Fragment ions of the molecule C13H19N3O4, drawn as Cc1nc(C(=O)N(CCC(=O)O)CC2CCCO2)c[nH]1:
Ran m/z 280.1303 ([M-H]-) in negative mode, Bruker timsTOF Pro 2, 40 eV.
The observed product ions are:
strong (>30%): 208.1080 81.0469
medium (5-30%): 124.0512
weak (<5%): 106.0413 65.0148
Collision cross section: 166.0
